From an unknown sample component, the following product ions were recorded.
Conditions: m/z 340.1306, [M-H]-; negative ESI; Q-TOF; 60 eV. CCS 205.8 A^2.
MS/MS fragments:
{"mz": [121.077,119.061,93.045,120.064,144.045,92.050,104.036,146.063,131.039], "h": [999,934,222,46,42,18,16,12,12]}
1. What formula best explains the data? C18H19N3O4
2. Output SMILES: O=C(NC(C(=O)O)c1ccc2c(c1)CCO2)c1cnn2c1CCCC2
